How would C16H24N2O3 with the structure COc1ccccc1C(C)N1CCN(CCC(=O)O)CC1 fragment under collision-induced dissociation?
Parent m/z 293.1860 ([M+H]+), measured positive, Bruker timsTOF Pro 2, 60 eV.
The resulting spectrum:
70.0650	3	C4H8N+
77.0387	83	C6H5+
79.0543	74	C6H7+
91.0545	14	C7H7+
99.0917	8	C5H11N2+
102.0470	2	C8H6+
103.0545	75	C8H7+
105.0702	100	C8H9+
119.0495	3	C8H7O+
120.0572	15	C8H8O+
135.0808	19	C9H11O+
CCS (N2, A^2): 169.3
